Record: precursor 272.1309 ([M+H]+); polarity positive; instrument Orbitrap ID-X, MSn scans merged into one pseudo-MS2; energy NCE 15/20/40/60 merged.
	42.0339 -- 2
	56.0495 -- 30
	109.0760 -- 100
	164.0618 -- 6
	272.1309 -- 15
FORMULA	C14H14FN5
FRAGMENTS	164.0618 C8H7FN3+, 109.0760 C6H9N2+
RDBE	10
SMILES	Cc1c(CNc2ncnc3ccc(F)cc23)cnn1C
